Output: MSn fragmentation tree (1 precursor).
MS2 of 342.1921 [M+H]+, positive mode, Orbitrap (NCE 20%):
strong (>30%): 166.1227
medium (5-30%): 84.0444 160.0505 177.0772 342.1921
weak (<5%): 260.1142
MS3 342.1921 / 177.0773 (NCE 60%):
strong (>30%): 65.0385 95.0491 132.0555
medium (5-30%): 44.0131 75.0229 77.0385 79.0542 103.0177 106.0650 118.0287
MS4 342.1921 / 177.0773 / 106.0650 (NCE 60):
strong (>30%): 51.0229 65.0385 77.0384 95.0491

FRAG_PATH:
C18H24N5O2+, minus C10H15NO gives C8H9N4O+, minus CHN3O gives C7H8N+
From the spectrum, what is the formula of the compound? C18H23N5O2
Structural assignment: O=C1CC(NC(=O)c2ccc3c(c2)nnn3C)CN1C1CCCCC1
What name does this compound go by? N-(1-cyclohexyl-5-oxopyrrolidin-3-yl)-1-methyl-1H-1,2,3-benzotriazole-5-carboxamide
